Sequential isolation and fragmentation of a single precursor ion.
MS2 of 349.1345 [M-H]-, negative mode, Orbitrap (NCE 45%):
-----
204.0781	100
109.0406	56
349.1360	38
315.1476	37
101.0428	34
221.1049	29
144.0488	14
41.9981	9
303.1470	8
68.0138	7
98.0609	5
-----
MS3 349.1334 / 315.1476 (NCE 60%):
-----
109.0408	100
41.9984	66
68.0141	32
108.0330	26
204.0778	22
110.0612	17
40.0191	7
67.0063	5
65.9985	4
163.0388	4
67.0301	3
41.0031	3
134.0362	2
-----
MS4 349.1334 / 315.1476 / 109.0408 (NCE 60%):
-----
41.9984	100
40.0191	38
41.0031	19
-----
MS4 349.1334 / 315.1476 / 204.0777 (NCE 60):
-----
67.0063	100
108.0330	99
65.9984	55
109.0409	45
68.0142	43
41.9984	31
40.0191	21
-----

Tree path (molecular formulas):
C16H21N4O3S-, minus H2S gives C16H19N4O3-, minus C11H14N2O2 gives C5H5N2O-
C16H21N4O3S-, minus H2S gives C16H19N4O3-, minus C6H9NO gives C10H10N3O2-
Best-fit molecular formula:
C16H22N4O3S
Please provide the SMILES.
Cc1nc(C(=O)N2CCC(NC(=O)C3CCCSC3)C2)cc(=O)[nH]1
Any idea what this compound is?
N-[(3R)-1-(2-methyl-6-oxo-1,6-dihydropyrimidine-4-carbonyl)pyrrolidin-3-yl]thiane-3-carboxamide
